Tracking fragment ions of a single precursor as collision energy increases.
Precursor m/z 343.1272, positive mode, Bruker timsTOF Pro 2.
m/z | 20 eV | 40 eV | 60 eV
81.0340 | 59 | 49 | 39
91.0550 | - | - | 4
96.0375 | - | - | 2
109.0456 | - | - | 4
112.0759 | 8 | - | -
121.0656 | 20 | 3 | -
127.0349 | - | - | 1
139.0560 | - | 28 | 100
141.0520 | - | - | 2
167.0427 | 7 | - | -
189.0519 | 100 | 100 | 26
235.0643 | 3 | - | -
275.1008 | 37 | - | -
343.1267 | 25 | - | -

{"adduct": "[M+H]+", "fragments": "275.1008 C12H14F3N2O2+; 189.0519 C9H8F3O+; 81.0340 C5H5O+", "formula": "C16H17F3N2O3", "name": "3-[(furan-2-yl)methyl]-3-methyl-1-[2,2,2-trifluoro-1-(4-methoxyphenyl)ethyl]urea", "smiles": "COc1ccc(C(NC(=O)N(C)Cc2ccco2)C(F)(F)F)cc1"}
